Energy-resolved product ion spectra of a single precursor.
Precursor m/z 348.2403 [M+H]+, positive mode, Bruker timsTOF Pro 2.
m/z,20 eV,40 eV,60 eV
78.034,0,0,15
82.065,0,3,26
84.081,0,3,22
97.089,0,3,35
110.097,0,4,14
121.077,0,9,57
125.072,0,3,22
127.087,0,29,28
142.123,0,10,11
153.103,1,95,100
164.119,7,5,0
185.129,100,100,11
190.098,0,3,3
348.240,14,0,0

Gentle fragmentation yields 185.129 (C9H17N2O2+) as the main ion, while stronger fragmentation makes 153.103 (C8H13N2O+) the main ion.
Formula: C18H29N5O2
Smiles: COCCN1CCCC1CNC(=O)N1CCN(c2ccccn2)CC1
